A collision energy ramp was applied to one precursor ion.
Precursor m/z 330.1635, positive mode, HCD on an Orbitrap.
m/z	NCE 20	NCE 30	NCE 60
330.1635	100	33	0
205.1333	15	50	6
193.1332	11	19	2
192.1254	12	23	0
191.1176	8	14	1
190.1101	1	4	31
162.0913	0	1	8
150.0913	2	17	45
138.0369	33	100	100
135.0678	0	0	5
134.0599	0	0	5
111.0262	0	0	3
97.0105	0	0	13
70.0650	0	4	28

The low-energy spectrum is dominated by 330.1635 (C18H24N3OS+), the high-energy spectrum by 138.0369 (C7H8NS+).
1. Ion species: [M+H]+
2. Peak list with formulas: 205.1333 C12H17N2O+; 193.1332 C11H17N2O+; 192.1254 C11H16N2O+; 191.1176 C11H15N2O+; 190.1101 C11H14N2O+; 150.0913 C9H12NO+; 138.0369 C7H8NS+; 70.0650 C4H8N+
3. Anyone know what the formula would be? C18H23N3OS
4. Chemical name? 1-({4H,5H,6H-cyclopenta[d][1,3]thiazol-2-yl}methyl)-4-(2-methoxyphenyl)piperazine
5. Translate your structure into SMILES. COc1ccccc1N1CCN(Cc2nc3c(s2)CCC3)CC1
